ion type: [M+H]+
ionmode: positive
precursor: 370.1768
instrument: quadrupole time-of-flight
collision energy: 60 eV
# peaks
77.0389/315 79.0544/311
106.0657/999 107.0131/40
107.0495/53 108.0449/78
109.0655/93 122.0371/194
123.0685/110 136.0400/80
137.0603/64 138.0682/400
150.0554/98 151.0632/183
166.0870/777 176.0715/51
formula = C20H23N3O4
smiles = C(NC(=O)C1CC(=O)N(c2cc(OC)cc(OC)c2)C1)c1cccc(C)n1
